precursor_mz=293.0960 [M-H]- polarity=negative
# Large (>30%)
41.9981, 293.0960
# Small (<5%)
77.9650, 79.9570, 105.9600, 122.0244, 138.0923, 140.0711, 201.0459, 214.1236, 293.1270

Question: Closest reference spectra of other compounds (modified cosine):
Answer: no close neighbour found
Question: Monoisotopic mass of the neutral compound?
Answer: 294.1038
Question: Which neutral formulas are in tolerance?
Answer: C9H19ClN6OS (+1.1 ppm), C14H18N2O3S (-1.8 ppm), C12H12F2N6O (-2.7 ppm); 18 CHNOPSFCl formulas within 5 ppm
Question: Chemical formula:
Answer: C14H18N2O3S
Question: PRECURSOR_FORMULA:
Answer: C14H17N2O3S-
Question: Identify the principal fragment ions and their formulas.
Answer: 41.9981 CNO-
Question: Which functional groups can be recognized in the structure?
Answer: amide; sulfonamide; pyridine
Question: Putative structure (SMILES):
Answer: C1CC2CC2CC1C(=O)NS(=O)(=O)Cc1cccnc1
Question: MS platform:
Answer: Orbitrap ID-X, MSn scans merged into one pseudo-MS2
Question: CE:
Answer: merged NCE 20/40/45/60
